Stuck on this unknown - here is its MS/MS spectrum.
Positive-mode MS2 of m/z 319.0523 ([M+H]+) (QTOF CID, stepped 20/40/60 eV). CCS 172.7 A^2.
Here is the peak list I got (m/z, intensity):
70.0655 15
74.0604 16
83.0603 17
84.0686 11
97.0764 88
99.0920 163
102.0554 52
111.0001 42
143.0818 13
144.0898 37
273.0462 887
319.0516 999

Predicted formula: C12H15ClN2O4S
What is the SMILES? O=C(O)CN1CCN(S(=O)(=O)c2ccc(Cl)cc2)CC1
